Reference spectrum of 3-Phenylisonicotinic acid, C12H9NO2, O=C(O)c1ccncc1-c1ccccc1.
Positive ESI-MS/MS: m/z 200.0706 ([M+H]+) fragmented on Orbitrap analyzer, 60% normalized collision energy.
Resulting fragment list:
**>30%** 78.033 [C5H4N+] / 96.044 [C5H6NO+] / 104.049 / 117.069 / 128.062 / 144.080 / 145.064 / 154.065 [C11H8N+] / 156.080 [C11H10N+] / 172.075 [C11H10NO+]
**5-30%** 127.054
